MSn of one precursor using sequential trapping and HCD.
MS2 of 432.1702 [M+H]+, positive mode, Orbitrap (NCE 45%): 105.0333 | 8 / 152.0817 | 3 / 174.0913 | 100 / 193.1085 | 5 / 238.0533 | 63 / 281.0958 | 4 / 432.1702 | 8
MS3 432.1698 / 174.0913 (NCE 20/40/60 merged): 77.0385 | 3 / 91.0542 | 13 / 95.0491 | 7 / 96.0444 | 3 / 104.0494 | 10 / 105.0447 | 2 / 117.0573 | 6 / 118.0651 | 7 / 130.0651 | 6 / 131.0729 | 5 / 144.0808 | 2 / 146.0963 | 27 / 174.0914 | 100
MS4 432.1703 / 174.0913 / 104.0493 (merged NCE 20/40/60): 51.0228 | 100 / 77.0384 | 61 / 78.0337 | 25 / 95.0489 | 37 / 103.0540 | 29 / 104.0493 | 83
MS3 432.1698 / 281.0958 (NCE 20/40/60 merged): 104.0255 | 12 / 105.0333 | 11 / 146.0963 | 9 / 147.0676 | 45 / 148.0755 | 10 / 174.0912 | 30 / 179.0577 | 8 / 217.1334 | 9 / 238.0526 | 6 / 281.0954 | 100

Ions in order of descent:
C20H26N5O4S+, minus C9H14N4O3S gives C11H12NO+, minus C4H6O gives C7H6N+
C20H26N5O4S+, minus C7H9N3O gives C13H17N2O3S+
1. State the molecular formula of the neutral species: C20H25N5O4S
2. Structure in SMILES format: COc1ccc(N2CCN(C(=O)c3ccc(S(=O)(=O)N4CCCC4)cc3)CC2)nn1
